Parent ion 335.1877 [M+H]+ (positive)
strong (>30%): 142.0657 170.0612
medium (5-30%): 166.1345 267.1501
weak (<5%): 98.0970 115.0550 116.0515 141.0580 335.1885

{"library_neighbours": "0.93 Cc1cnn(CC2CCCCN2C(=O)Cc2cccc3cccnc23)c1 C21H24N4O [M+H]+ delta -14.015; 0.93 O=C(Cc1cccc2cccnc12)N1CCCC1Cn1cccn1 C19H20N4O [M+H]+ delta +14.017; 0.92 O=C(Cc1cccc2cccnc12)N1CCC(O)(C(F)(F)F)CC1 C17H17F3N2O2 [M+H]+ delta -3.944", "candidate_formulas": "C17H23FN4O2 (-0.2 ppm), C20H22N4O (+3.2 ppm), C16H27FO6 (+3.8 ppm), C10H20F2N10O (+4.4 ppm), C11H25F3N4O4 (-7.1 ppm); 30 CHNOPSFCl formulas within 10 ppm", "formula": "C20H22N4O", "rdbe": "12", "smiles": "O=C(Cc1cccc2cccnc12)N1CCCCC1Cn1cccn1", "instrument": "Bruker timsTOF Pro 2", "collision_energy": "20/40/60 eV combined", "ccs": "173.6"}
